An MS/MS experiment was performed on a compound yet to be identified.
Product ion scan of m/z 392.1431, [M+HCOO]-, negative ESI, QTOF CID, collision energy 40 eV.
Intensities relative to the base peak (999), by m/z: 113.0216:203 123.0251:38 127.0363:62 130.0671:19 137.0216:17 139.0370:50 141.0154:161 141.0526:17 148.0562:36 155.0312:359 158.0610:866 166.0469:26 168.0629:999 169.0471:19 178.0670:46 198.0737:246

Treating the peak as [M+HCOO]- leaves a neutral of 392.1431 - 44.9982 = 347.1449 Da.
Note: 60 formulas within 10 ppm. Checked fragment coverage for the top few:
C11H19F2N9S -0.9 ppm, 100%
C18H19F2N3O2 +1.0 ppm, 100%
C15H20F3N3O3 -2.2 ppm, 100%
C13H20ClF2N7 +3.5 ppm, 100%
The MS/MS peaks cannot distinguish C18H19F2N3O2 from C11H19F2N9S. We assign C18H19F2N3O2 (+1.0 ppm error, RDBE 10).
Fragment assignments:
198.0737 C10H10F2NO-, loss of C9H10N2O3
178.0670 C10H9FNO-, loss of C9H11FN2O3
168.0629 C9H8F2N-, loss of C10H12N2O4
158.0610 C10H8NO-, loss of C9H12F2N2O3
155.0312 C8H5F2O-, loss of C11H15N3O3
141.0154 C7H3F2O-, loss of C12H17N3O3
139.0370 C8H5F2-, loss of C11H15N3O4
127.0363 C7H5F2-, loss of C12H15N3O4
113.0216 C6H3F2-, loss of C13H17N3O4
Fragment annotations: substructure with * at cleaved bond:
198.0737 *N1CCOC(c2ccc(F)c(F)c2)C1
141.0154 *OC(*)c1ccc(F)c(F)c1
139.0370 *CC(*)c1ccc(F)c(F)c1
127.0363 *C(*)c1ccc(F)c(F)c1
Compound: c1(CNC(=O)N2CCOC(c3ccc(F)c(F)c3)C2)ccc(C)nc1; Formula: C18H19F2N3O2
Any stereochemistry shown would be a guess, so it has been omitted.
